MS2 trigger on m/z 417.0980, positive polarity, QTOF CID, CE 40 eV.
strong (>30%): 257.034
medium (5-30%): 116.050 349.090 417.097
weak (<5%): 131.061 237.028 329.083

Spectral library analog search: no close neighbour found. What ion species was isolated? [M+H]+. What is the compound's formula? C20H12F4N4O2. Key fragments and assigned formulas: 329.083 C19H10FN4O+, 257.034 C11H5F4N2O+, 116.050 C8H6N+. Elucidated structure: c1cc(-c2cnco2)ccc1NC(=O)c1cnn(-c2ccc(F)cc2)c1C(F)(F)F. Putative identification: 1-(4-fluorophenyl)-N-[4-(1,3-oxazol-5-yl)phenyl]-5-(trifluoromethyl)-1H-pyrazole-4-carboxamide.
